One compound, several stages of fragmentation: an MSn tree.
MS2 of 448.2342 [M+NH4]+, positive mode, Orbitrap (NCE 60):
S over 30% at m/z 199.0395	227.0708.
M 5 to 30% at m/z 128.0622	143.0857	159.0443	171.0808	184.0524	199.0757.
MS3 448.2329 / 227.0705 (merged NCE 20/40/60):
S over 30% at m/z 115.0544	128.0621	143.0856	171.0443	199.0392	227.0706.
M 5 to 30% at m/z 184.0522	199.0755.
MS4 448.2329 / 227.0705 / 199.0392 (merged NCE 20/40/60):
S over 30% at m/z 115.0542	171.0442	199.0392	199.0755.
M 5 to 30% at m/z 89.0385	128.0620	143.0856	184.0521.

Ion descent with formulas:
C24H34NO7+, minus C10H23NO4 gives C14H11O3+, minus C2H4 gives C12H7O3+
1. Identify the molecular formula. C24H30O7
2. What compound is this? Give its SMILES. CC(C)CC(=O)OC1c2c(ccc3ccc(=O)oc23)OC1C(C)(C)OC(=O)CC(C)C
3. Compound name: Athamantin
